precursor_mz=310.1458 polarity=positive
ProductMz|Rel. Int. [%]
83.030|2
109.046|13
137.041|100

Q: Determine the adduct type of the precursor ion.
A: [M+H]+
Q: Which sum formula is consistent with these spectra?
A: C16H20FNO4
Q: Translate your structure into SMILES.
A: Cc1ccc(F)c(C(=O)N(CCC(=O)O)CC2CCCO2)c1
Q: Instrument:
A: Bruker timsTOF Pro 2
Q: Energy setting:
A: 40 eV
Q: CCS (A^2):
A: 167.9
